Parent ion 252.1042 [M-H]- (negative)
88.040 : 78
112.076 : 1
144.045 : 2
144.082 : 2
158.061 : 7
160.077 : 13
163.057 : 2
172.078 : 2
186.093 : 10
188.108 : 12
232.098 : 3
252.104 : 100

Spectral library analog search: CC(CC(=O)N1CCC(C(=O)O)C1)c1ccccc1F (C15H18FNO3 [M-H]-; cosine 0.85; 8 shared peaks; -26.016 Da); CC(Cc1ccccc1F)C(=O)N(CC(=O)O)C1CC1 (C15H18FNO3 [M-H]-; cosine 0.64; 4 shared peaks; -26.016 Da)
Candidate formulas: C13H16FNO3 (+0.2 ppm), C11H18F3NS (+1.1 ppm), C16H15NO2 (+4.7 ppm); 16 CHNOPSFCl formulas within 10 ppm
Candidate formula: C13H16FNO3
Notes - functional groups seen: carboxylic acid, amide, benzene ring, aryl fluoride
Annotated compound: (2R)-2-{2-[(2-fluorophenyl)methyl]propanamido}propanoic acid
Any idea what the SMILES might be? OC(=O)C(C)NC(=O)C(C)Cc1ccccc1F
Instrument: Bruker timsTOF Pro 2
Collision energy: 20 eV
CCS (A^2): 161.9
